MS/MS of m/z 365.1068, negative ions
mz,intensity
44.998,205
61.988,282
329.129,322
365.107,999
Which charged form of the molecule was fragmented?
[M+Cl]-
Possible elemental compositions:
C14H23F4O2P (+0.7 ppm), C13H20ClFN6O (+0.9 ppm), C11H27N2O5PS (-1.3 ppm), C18H19FN2O3 (-1.7 ppm), C10H21ClF2N6O2 (-2.6 ppm); 31 CHNOPSFCl formulas within 5 ppm
Chemical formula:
C18H19FN2O3
Looking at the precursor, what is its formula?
C18H19ClFN2O3-
Annotate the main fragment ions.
329.129 C18H18FN2O3-
Rings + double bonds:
10
Give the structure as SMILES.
O=C(NCC(CO)Cc1cccnc1)C1Cc2cc(F)ccc2O1
MS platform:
Orbitrap ID-X
Which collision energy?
NCE 15%
